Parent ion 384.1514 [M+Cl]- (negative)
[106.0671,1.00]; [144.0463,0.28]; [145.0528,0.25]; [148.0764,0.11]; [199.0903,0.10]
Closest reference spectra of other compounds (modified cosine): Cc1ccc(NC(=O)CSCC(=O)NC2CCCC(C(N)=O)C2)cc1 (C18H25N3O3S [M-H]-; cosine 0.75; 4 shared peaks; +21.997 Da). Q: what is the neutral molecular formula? C18H27N3O2S. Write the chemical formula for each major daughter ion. 148.0764 C9H10NO-, 106.0671 C7H8N-. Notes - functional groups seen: amide; tertiary amine; thioether; benzene ring; piperidine. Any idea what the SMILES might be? CCN1CCCC(NC(=O)CSCC(=O)Nc2ccc(C)cc2)C1. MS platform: Bruker timsTOF Pro 2. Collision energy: 60 eV. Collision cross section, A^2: 194.8.
